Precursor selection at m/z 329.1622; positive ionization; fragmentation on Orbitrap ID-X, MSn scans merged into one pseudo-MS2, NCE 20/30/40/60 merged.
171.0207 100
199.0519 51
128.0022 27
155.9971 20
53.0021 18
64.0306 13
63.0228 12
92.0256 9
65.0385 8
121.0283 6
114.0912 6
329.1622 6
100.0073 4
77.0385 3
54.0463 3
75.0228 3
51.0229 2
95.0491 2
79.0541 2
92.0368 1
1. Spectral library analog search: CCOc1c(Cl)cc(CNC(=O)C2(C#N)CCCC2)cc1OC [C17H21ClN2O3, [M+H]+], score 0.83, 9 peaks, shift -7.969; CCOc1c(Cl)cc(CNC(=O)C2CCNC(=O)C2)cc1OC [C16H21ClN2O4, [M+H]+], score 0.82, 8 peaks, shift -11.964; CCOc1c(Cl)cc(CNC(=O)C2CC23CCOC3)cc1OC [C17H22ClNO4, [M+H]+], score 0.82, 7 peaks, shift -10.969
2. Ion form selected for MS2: [M+H]+
3. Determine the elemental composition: C16H25ClN2O3
4. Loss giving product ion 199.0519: C6H14N2O
5. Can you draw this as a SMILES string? CCOc1c(Cl)cc(CNCCN2CCOCC2)cc1OC
